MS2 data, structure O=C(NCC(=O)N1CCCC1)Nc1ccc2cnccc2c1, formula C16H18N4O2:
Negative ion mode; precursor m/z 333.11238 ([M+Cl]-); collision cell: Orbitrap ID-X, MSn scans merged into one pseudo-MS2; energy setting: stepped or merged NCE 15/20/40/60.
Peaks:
big peaks [30-100%]: 143.06121 / 297.13444 | mid-size peaks [5-30%]: 333.11118 | small peaks [0-5%]: 287.12231
